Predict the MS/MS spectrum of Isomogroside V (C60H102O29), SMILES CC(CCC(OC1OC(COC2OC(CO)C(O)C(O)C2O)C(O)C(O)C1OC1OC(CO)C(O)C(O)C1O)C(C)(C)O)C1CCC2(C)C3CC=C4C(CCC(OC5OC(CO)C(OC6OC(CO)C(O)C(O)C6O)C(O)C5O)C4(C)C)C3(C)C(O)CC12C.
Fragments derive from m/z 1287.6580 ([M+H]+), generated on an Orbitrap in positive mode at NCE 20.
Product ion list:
strong (>30%): 441.3725 423.3618 325.1129 [C12H21O10+] 145.0493 [C6H9O4+]
medium (5-30%): 459.3812 405.3518 289.0917 [C12H17O8+] 163.0598 [C6H11O5+] 127.0385 [C6H7O3+] 85.0282 [C4H5O2+]
weak (<5%): 603.4198 271.0812
